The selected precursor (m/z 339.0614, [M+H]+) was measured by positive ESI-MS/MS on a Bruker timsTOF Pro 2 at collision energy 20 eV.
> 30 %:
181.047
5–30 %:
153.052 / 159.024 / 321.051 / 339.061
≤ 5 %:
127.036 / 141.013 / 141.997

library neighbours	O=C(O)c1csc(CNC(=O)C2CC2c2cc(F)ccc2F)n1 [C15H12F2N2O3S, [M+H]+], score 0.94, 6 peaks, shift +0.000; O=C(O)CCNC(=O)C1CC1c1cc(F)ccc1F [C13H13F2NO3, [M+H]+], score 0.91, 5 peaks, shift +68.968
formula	C15H12F2N2O3S
precursor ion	C15H13F2N2O3S+
smiles	O=C(O)c1csc(CNC(=O)C2CC2c2c(F)cccc2F)n1
